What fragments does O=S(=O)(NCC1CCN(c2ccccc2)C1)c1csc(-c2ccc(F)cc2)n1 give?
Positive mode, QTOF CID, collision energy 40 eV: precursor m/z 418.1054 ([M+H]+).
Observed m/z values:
<pre>
159.105, 1.000 C11H13N+
158.097, 0.491
146.097, 0.362
144.082, 0.176
239.086, 0.114
106.066, 0.095 C7H8N+
418.107, 0.094 C20H21FN3O2S2+
178.013, 0.087 C9H5FNS+
105.058, 0.063 C7H7N+
104.051, 0.058
132.081, 0.056 C9H10N+
</pre>
CCS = 197.4
